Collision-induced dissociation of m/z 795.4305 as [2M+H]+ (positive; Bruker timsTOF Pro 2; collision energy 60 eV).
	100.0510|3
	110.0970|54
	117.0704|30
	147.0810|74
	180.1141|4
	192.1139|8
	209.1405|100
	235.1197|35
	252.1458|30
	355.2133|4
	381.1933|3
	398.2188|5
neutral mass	397.2114
formula	C21H27N5O3
precursor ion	C42H55N10O6+
rdbe	11
smiles	Cn1c(C2C(C3CC3)CCN2C(=O)NCc2ccc3c(c2)COCC3)n[nH]c1=O
